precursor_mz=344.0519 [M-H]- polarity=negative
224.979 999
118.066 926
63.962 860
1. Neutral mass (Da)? 345.0590
2. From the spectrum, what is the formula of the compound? C18H16ClNO2S
3. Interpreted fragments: 224.979 C10H6ClO2S-, 118.066 C8H8N-, 63.962 O2S-
4. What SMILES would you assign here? CC(NS(=O)(=O)c1ccc(Cl)c2ccccc12)c1ccccc1
5. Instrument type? Orbitrap ID-X
6. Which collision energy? 45% (normalized)
